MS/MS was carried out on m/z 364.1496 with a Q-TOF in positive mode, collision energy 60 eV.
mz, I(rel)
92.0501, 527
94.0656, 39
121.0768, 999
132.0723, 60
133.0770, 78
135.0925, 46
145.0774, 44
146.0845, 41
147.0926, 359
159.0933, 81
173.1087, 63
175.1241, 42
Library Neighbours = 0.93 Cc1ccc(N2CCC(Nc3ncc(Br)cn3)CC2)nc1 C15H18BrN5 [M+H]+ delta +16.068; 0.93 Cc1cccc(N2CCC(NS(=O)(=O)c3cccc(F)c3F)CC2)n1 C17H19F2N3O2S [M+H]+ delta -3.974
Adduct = [M+H]+
Candidate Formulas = C18H22FN3O2S (+1.8 ppm), C16H27FNO3PS (-2.8 ppm), C17H27ClFNO2S (-3.3 ppm), C15H26ClF4NS (+3.5 ppm), C17H30ClNOS2 (-9.4 ppm); 84 CHNOPSFCl formulas within 10 ppm
Formula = C18H22FN3O2S
Fragments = 94.0656 C6H8N+
Groups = sulfonamide, benzene ring, pyridine, piperidine, aryl fluoride
Smiles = Cc1ccc(F)c(S(=O)(=O)NC2CCN(c3cccc(C)n3)CC2)c1
